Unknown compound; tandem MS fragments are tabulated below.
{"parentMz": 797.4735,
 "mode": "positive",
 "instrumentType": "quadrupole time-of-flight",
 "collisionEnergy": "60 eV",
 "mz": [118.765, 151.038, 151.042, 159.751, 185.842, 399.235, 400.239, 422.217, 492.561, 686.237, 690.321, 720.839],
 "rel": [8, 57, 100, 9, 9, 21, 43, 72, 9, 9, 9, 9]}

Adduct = [2M+H]+
Formula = C22H30N4O3
Smiles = CCc1nc(C2CCN(C(=O)c3ccc(OC4CCCC4)c(OC)c3)CC2)n[nH]1
